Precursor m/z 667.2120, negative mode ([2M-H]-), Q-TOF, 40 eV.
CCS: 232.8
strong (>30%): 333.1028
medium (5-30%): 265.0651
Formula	C15H18N4O3S
